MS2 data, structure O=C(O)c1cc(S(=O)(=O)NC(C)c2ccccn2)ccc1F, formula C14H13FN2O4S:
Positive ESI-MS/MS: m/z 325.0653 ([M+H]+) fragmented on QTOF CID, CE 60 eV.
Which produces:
106.066 100 C7H8N+
78.034 88 C5H4N+
77.038 10 C6H5+
79.055 5 C6H7+
83.030 3
80.050 3 C5H6N+
